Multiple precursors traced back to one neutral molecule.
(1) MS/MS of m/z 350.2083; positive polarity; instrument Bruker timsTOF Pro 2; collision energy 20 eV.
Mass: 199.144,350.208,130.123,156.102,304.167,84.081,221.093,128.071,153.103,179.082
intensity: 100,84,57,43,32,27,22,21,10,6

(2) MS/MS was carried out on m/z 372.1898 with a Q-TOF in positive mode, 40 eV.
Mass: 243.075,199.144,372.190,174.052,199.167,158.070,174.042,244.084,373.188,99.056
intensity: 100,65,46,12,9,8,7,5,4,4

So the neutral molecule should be 349.2010 from 350.2083 as [M+H]+, 349.2006 from 372.1898 as [M+Na]+.
What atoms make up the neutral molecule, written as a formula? C18H27N3O4
Write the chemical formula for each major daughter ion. from the [M+H]+ precursor, 304.167 C16H22N3O3+; 199.144 C10H19N2O2+; 156.102 C8H14NO2+; 130.123 C7H16NO+; 84.081 C5H10N+
Annotated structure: CCOC1CCN(C(=O)NCCOc2cccc(NC(C)=O)c2)CC1
